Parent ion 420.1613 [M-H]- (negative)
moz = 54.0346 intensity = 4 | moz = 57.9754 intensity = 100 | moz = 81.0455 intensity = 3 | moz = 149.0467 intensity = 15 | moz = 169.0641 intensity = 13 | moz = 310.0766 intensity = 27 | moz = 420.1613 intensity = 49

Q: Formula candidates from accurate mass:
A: C21H23N7OS (+0.2 ppm), C20H24F5NO3 (+2.2 ppm), C14H27ClF3N5O4 (-4.3 ppm); 72 CHNOPSFCl formulas within 5 ppm
Q: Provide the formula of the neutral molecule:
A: C21H23N7OS
Q: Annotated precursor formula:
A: C21H22N7OS-
Q: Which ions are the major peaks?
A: 310.0766 C15H12N5OS-; 54.0346 C3H4N-
Q: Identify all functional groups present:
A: amide; benzene ring; piperidine; imidazole; pyrazole
Q: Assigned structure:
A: Cc1cccc(-c2nc3sc(N4CCCCC4)nn3c2NC(=O)c2ccnn2C)c1
Q: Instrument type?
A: Orbitrap ID-X, MSn scans merged into one pseudo-MS2
Q: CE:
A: stepped or merged NCE 20/40/45/60
